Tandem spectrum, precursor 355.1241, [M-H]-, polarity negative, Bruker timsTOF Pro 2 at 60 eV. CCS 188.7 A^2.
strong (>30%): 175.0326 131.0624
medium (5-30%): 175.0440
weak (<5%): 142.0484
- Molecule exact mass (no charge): 356.1307
- Formula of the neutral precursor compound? C18H20N4O2S
- Major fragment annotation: 175.0326 C9H7N2S-, 131.0624 C8H7N2-
- Groups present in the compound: imide; urea; thioether; benzene ring
- What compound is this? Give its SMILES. Cc1nc2ccccc2nc1SCCN1C(=O)NC2(CCCC2)C1=O
